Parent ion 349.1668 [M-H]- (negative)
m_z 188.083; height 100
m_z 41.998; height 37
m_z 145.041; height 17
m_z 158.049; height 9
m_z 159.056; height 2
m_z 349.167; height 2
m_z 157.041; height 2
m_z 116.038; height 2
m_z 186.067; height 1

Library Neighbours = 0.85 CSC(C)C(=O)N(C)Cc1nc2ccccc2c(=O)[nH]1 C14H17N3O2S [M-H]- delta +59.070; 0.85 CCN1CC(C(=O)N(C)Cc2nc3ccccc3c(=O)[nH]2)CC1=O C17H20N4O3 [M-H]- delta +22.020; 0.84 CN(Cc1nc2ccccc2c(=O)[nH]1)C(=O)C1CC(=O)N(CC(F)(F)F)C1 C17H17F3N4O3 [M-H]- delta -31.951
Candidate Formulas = C12H23F5N4O2 (-0.1 ppm), C20H22N4O2 (-0.6 ppm), C20H30OS2 (+0.8 ppm), C14H27ClF4N2O (-2.1 ppm); 23 CHNOPSFCl formulas within 5 ppm
Formula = C20H22N4O2
Groups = urea, benzene ring, pyrimidine
Smiles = Cc1cccc(CCNC(=O)N(C)Cc2nc3ccccc3c(=O)[nH]2)c1
Instrument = Orbitrap ID-X, MSn scans merged into one pseudo-MS2
Collision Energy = stepped or merged NCE 15/20/40/60
